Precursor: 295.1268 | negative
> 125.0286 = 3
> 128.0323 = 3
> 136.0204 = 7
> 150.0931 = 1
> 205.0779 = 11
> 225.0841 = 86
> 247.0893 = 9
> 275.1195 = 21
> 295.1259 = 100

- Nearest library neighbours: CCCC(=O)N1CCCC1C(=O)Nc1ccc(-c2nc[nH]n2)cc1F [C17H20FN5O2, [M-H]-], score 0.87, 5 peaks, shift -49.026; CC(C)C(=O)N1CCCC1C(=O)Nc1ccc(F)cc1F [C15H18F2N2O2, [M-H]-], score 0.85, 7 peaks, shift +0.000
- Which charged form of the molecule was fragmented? [M-H]-
- What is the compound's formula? C15H18F2N2O2
- Determine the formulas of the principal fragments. 275.1195 C15H16FN2O2-, 247.0893 C13H12FN2O2-, 225.0841 C11H11F2N2O-, 205.0779 C11H10FN2O-, 136.0204 C7H3FNO-
- Which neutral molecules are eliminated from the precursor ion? FH (hydrogen fluoride) to 275.1195
- Annotation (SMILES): N(C(=O)C1CCCN1C(=O)C(C)C)c1cc(F)ccc1F
- MS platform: Bruker timsTOF Pro 2
- CE: 20 eV
- Collision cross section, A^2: 167.6
